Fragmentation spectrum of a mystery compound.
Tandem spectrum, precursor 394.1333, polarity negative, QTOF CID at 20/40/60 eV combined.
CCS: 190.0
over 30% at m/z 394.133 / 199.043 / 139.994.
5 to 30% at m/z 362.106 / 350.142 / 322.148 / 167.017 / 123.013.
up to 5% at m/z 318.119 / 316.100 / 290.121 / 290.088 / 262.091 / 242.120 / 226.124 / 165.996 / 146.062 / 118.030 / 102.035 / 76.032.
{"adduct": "[M-H]-", "precursor_ion": "C19H24NO6S-", "formula": "C19H25NO6S", "groups": "carboxylic acid; amide; methoxy; benzene ring; pyrrolidine", "smiles": "COCCS(=O)(=O)c1ccc(C(=O)N2C(C(=O)O)CC3CCCCC32)cc1", "name": "1-[4-(2-methoxyethanesulfonyl)benzoyl]-octahydro-1H-indole-2-carboxylic acid"}
